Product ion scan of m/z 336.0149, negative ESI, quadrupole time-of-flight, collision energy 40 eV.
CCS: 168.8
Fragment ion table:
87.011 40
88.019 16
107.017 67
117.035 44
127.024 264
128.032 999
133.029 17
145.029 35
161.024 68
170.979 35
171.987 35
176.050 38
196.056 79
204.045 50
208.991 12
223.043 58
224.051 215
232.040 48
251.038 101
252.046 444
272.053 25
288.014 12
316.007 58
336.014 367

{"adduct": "[M-H]-", "neutral_mass": "337.0220", "fragments": "316.007 C15H7FNO4S-; 171.987 C6H3FNO2S-; 145.029 C9H5O2-; 128.032 C6H4F2N-; 117.035 C8H5O-; 87.011 C6HN-", "formula": "C15H9F2NO4S", "groups": "aniline nitrogen; sulfonamide; benzene ring; aryl fluoride", "smiles": "O=c1ccc2cc(S(=O)(=O)Nc3c(F)cccc3F)ccc2o1"}
